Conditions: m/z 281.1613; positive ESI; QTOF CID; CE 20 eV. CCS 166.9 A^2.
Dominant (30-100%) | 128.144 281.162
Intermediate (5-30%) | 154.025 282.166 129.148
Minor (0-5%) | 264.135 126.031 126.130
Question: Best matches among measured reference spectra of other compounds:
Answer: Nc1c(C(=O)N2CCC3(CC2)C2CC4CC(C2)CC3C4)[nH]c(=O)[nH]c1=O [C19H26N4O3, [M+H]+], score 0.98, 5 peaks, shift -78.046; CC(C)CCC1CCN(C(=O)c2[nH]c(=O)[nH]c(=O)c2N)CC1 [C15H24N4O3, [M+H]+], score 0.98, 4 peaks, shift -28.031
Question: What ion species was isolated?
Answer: [M+H]+
Question: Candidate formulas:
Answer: C13H20N4O3 (+1.7 ppm), C12H25ClN2O3 (-4.8 ppm), C12H24O7 (+6.5 ppm), C13H23ClF2N2 (+8.0 ppm); 11 CHNOPSFCl formulas within 10 ppm
Question: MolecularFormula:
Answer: C13H20N4O3
Question: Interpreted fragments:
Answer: 264.135 C13H18N3O3+, 154.025 C5H4N3O3+, 128.144 C8H18N+
Question: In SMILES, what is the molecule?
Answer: CC(C)C1CCN(C(=O)c2[nH]c(=O)[nH]c(=O)c2N)CC1
Question: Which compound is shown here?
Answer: 5-amino-6-[4-(propan-2-yl)piperidine-1-carbonyl]-1,2,3,4-tetrahydropyrimidine-2,4-dione
